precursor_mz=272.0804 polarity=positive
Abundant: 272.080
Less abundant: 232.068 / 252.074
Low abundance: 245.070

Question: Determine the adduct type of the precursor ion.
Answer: [M+H]+
Question: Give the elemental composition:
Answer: C12H9F4N3
Question: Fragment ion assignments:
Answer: 252.074 C12H9F3N3+; 232.068 C12H8F2N3+
Question: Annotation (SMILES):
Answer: Fc1ccc2ncnc(NC3CC3C(F)(F)F)c2c1
Question: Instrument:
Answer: Orbitrap ID-X
Question: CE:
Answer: NCE 20%
